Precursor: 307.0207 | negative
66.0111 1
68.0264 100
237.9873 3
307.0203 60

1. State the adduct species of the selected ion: [M-H]-
2. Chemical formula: C12H13BrN4O
3. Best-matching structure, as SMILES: CC(CC(=O)Nc1ccc(Br)cc1)n1cncn1
4. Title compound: N-(4-bromophenyl)-3-(1H-1,2,4-triazol-1-yl)butanamide
5. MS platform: Bruker timsTOF Pro 2
6. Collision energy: stepped 20/40/60 eV
7. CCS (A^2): 163.2
